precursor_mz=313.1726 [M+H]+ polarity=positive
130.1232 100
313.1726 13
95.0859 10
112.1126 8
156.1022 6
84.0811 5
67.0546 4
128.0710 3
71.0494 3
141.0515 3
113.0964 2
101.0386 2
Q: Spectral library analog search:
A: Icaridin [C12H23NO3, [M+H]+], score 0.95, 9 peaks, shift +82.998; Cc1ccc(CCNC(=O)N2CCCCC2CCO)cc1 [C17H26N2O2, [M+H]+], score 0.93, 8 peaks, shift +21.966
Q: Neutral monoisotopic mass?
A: 312.1649
Q: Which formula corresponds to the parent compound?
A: C16H22F2N2O2
Q: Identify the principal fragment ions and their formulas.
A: 130.1232 C7H16NO+, 112.1126 C7H14N+, 95.0859 C7H11+
Q: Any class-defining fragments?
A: 84.0811 = tetrahydropyridinium (piperidine type)
Q: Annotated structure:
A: O=C(NCCc1ccc(F)cc1F)N1CCCCC1CCO
Q: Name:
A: N-[2-(2,4-difluorophenyl)ethyl]-2-(2-hydroxyethyl)piperidine-1-carboxamide
Q: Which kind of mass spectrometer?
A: Bruker timsTOF Pro 2
Q: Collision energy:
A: stepped 20/40/60 eV
Q: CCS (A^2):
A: 168.1
